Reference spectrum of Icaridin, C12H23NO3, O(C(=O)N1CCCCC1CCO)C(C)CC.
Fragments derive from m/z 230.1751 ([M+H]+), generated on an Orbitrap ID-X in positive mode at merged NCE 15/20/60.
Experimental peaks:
230.176	52	C12H24NO3+
174.113	79	C8H16NO3+
156.102	89	C8H14NO2+
130.123	999	C7H16NO+
128.071	27	C6H10NO2+
112.112	59	C7H14N+
95.085	111	C7H11+
84.081	80	C5H10N+
71.049	86	C4H7O+
70.065	28	C4H8N+
67.054	159	C5H7+
55.054	54	C4H7+
